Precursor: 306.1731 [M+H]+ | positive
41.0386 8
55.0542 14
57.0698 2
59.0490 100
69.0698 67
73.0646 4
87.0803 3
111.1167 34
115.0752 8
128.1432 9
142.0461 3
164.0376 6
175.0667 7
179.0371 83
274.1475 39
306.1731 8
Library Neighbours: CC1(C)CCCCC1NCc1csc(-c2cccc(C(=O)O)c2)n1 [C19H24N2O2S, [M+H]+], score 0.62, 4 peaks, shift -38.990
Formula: C14H27NO4S
Fragments: 274.1475 C13H24NO3S+; 179.0371 C6H11O4S+; 128.1432 C8H18N+; 115.0752 C6H11O2+; 111.1167 C8H15+; 69.0698 C5H9+; 59.0490 C3H7O+; 55.0542 C4H7+
Smiles: COC(=O)C(C)(C)CS(=O)(=O)N1CC(C)CCCC1C
Name: methyl 3-[(2,6-dimethylazepan-1-yl)sulfonyl]-2,2-dimethylpropanoate
Instrument: Orbitrap ID-X, MSn scans merged into one pseudo-MS2
Collision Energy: NCE 15/20/30/40/60 merged
